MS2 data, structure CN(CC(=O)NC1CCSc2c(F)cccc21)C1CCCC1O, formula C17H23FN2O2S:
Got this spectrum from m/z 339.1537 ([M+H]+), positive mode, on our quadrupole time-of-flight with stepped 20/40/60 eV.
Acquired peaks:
Abundant: 339.154	167.033	134.053	128.107 | Less abundant: 173.129	169.030	155.118	152.010	133.045	123.061	110.097 | Low abundance: 67.054
Ion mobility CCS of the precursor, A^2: 182.8
